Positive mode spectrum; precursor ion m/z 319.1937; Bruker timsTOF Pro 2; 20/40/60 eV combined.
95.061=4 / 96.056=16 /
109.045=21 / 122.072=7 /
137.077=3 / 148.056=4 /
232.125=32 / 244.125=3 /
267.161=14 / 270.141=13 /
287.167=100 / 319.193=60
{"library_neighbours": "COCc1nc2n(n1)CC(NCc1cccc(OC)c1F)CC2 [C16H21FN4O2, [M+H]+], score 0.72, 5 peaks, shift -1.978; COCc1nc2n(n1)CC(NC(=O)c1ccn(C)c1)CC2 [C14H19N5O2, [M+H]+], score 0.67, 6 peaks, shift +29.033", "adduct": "[M+H]+", "formula": "C17H23FN4O", "fragments": "287.167 C16H20FN4+, 270.141 C16H17FN3+, 244.125 C14H15FN3+, 148.056 C9H7FN+, 137.077 C9H10F+, 122.072 C6H8N3+, 109.045 C7H6F+", "rdbe": "8", "groups": "methoxy; secondary amine; benzene ring; aryl fluoride", "smiles": "C1C(NCC(C)c2ccc(F)cc2)CCc2nc(COC)nn21", "name": "N-[2-(4-fluorophenyl)propyl]-2-(methoxymethyl)-5H,6H,7H,8H-[1,2,4]triazolo[1,5-a]pyridin-6-amine"}
